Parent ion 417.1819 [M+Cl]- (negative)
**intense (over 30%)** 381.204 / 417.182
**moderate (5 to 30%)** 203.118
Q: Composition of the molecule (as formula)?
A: C20H26N6O2
Q: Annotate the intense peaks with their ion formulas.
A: 381.204 C20H25N6O2-; 203.118 C12H15N2O-
Q: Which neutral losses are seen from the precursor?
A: ClH (hydrogen chloride) to 381.204
Q: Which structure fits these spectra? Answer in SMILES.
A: Cc1nnc2n1CC(NC(=O)Nc1cccc(CN3CCCCC3=O)c1)CC2
Q: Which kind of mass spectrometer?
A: Orbitrap ID-X
Q: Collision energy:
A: NCE 20
